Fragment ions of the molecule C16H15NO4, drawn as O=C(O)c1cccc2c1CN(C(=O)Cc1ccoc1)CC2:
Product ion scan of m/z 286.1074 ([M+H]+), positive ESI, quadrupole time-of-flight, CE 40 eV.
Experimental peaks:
DOMINANT [>30%]: 160.0766. INTERMEDIATE [5-30%]: 81.0344 / 142.0659. MINOR [<5%]: 105.0707 / 115.0546 / 117.0716 / 133.0661.
CCS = 162.6
